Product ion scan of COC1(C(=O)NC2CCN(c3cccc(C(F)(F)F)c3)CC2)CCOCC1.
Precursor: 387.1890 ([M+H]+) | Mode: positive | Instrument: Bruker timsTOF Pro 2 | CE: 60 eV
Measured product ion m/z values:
msms = [(83.050, 7, "C5H7O+"), (85.066, 34, "C5H9O+"), (98.061, 3, "C5H8NO+"), (115.076, 10, "C6H11O2+"), (130.066, 2), (145.027, 23, "C7H4F3+"), (166.047, 4), (172.038, 76, "C8H5F3N+"), (174.053, 57, "C8H7F3N+"), (180.063, 2), (186.054, 13, "C9H7F3N+"), (187.061, 5, "C9H8F3N+"), (198.053, 4, "C10H7F3N+"), (200.069, 61, "C10H9F3N+"), (211.061, 4, "C11H8F3N+"), (212.069, 4, "C11H9F3N+"), (213.077, 8, "C11H10F3N+"), (224.070, 3), (226.085, 27, "C12H11F3N+"), (228.100, 100, "C12H13F3N+")]
Ion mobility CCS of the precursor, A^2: 191.2
